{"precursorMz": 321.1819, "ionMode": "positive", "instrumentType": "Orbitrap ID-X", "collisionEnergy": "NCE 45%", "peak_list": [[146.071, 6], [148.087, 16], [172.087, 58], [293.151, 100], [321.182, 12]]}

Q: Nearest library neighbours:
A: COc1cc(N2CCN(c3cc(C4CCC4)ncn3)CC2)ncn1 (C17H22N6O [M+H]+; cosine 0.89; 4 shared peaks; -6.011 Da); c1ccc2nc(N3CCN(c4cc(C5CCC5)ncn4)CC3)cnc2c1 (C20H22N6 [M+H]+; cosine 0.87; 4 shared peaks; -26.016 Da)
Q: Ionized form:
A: [M+H]+
Q: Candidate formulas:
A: C18H20N6 (-1.0 ppm), C20H23F3 (-1.8 ppm), C15H29O5P (-2.0 ppm), C17H24N2O4 (+3.2 ppm), C15H26F2N2OS (+3.8 ppm); 12 CHNOPSFCl formulas within 5 ppm
Q: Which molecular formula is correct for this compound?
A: C18H20N6
Q: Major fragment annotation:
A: 293.151 C16H17N6+; 172.087 C10H10N3+; 148.087 C8H10N3+; 146.071 C8H8N3+
Q: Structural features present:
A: nitrile; pyridine; piperazine; pyrimidine
Q: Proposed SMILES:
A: C1CCC1c1cc(N2CCN(c3cccc(C#N)n3)CC2)ncn1
